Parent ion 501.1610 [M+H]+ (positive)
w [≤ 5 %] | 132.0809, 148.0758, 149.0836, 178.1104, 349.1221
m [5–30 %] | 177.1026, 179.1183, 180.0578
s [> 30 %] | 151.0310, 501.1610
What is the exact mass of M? 500.1537. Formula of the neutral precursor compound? C26H29ClN2O4S. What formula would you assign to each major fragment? 180.0578 C10H11ClN+; 179.1183 C10H15N2O+; 178.1104 C10H14N2O+; 177.1026 C10H13N2O+; 151.0310 C9H8Cl+; 148.0758 C9H10NO+; 132.0809 C9H10N+. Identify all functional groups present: alcohol; methoxy; tertiary amine; aniline nitrogen; sulfonamide; benzene ring; aryl chloride. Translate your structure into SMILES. COc1ccc(S(=O)(=O)N(CCO)c2ccccc2CN(C)CC=Cc2ccc(Cl)cc2)cc1. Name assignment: kn-93. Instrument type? Orbitrap ID-X. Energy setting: NCE 20.
